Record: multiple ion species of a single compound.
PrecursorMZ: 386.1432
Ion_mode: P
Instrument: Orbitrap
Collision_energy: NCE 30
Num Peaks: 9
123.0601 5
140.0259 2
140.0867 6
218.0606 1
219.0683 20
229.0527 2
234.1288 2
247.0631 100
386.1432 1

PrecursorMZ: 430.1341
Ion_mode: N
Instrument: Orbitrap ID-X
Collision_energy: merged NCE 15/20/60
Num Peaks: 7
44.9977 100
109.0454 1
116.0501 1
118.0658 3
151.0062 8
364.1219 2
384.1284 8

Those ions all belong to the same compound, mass 385.1359 from 386.1432 as [M+H]+, 385.1359 from 430.1341 as [M+HCOO]-.
{"formula": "C21H21ClFN3O", "fragments": "from the [M+HCOO]- precursor, 384.1284 C21H20ClFN3O-; 151.0062 C7H4ClN2-", "smiles": "N#Cc1cc(Cl)ccc1N1CCC(C(=O)NCCc2ccccc2F)CC1"}
